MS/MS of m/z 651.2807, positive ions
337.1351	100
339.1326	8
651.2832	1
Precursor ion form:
[2M+Na]+
State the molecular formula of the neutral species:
C18H22N2OS
Label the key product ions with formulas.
337.1351 C18H22N2NaOS+
MS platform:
Bruker timsTOF Pro 2
CE:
20/40/60 eV combined
Collision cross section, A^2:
267.1
